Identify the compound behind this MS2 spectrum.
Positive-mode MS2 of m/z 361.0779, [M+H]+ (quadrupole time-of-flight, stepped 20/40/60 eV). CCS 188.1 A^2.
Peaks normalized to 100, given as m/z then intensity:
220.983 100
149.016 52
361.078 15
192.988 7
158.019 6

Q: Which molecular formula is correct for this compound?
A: C18H17ClN2O2S
Q: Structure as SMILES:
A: C1CN(C(=O)c2csc(-c3ccc(Cl)cc3)c2)CC2NC(=O)CC12
Q: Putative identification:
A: rac-(3aR,7aS)-6-[5-(4-chlorophenyl)thiophene-3-carbonyl]-octahydro-1H-pyrrolo[2,3-c]pyridin-2-one
